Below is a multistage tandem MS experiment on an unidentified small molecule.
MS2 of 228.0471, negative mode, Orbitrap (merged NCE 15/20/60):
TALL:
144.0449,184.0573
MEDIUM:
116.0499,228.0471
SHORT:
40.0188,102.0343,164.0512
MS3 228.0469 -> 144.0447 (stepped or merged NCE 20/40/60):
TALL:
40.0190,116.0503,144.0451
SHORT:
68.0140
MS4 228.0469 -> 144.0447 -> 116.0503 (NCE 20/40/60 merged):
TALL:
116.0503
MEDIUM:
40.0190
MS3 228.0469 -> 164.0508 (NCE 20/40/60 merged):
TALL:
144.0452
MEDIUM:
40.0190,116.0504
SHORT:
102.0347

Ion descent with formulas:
C10H8F2NO3- -(CH2F2O2)-> C9H6NO- -(CO)-> C8H6N-
C10H8F2NO3- -(CHFO2)-> C9H7FNO-
The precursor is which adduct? [M-H]-
Provide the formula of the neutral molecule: C10H9F2NO3
Any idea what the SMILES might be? CC(=O)Nc1ccccc1C(F)(F)C(=O)O
